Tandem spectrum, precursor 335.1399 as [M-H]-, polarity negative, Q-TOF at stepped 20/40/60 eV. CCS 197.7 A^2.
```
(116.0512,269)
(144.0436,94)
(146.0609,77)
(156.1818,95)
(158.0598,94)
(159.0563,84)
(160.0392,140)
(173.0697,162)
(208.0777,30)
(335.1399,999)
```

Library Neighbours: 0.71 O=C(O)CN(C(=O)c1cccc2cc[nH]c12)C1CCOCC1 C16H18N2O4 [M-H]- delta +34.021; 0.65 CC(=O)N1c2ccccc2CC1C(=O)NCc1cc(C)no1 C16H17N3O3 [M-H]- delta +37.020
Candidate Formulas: C20H20N2O3 (-0.6 ppm), C16H24F3O2P (+1.7 ppm), C14H22F2N2O5 (-7.4 ppm); 52 CHNOPSFCl formulas within 10 ppm
Formula: C20H20N2O3
Smiles: COc1cccc(C2CC(O)CN2C(=O)c2cccc3cc[nH]c23)c1
